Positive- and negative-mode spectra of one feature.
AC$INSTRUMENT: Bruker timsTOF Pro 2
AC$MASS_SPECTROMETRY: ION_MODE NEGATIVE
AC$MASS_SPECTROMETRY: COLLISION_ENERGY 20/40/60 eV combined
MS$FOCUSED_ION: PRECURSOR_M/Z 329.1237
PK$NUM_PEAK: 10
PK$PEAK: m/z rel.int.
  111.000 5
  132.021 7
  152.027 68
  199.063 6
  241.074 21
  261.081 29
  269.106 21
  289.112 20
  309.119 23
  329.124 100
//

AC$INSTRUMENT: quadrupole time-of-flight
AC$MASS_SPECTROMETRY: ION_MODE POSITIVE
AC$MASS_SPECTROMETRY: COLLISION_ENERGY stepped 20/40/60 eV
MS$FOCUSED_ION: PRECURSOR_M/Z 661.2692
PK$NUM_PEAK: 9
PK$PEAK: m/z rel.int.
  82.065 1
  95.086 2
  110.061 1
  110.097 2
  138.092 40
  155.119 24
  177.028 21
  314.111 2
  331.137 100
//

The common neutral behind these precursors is 330.1310 from 329.1237 as [M-H]-, 330.1310 from 661.2692 as [2M+H]+.
{"formula": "C14H17F3N4O2", "fragments": "from the [M-H]- precursor, 309.119 C14H15F2N4O2-; 289.112 C14H14FN4O2-; 269.106 C14H13N4O2-; 261.081 C12H10FN4O2-; 152.027 C6H3FN3O-", "smiles": "Cc1[nH]nc(C(F)(F)F)c1C(=O)NC1CCC(=O)NC12CCC2", "name": "5-methyl-N-{6-oxo-5-azaspiro[3.5]nonan-9-yl}-3-(trifluoromethyl)-1H-pyrazole-4-carboxamide"}
